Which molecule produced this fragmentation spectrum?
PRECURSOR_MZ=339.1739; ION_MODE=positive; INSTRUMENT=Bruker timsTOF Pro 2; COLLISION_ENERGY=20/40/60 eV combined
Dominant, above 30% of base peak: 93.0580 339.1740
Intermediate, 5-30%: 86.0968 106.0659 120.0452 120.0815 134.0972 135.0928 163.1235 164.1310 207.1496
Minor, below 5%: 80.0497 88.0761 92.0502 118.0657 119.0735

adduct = [M+H]+
formula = C17H26N2O3S
smiles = CCC(c1ccncc1)N(CC)C(=O)CS(=O)(=O)C1CCCC1
